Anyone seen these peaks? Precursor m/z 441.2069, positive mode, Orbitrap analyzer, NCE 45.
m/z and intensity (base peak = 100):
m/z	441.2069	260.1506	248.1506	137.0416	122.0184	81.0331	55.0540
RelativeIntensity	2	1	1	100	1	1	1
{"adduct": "[M+H]+", "formula": "C22H28N6O2S", "fragments": "137.0416 C8H9S+", "smiles": "CSc1ccc(CNC(=O)Cn2nc3c(N4CC(C)CC(C)C4)nccn3c2=O)cc1"}
